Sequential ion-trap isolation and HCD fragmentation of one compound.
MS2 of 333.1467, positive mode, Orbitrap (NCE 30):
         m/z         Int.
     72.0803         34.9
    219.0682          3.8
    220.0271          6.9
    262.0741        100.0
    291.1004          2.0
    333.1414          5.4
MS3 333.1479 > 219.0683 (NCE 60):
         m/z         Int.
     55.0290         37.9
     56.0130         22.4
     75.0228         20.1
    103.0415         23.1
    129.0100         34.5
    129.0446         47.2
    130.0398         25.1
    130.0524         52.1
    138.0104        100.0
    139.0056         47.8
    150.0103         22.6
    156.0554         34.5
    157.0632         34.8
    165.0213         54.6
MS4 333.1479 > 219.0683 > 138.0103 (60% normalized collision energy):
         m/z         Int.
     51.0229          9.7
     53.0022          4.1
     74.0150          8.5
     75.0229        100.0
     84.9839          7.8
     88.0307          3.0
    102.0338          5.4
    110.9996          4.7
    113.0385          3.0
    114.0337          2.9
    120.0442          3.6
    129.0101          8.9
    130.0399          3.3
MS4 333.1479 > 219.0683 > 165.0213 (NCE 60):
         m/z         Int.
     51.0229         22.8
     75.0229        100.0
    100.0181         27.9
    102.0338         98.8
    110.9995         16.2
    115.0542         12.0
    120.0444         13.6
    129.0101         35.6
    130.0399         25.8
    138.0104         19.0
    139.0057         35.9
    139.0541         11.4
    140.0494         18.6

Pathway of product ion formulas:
C17H22ClN4O+ -(C5H10N2O)-> C12H12ClN2+ -(C4H6)-> C8H6ClN2+
The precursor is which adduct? [M+H]+
Q: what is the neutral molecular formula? C17H21ClN4O
Structure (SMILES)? CC1CN(C(=O)Nc2cnn(-c3ccccc3Cl)c2C(C)C)C1
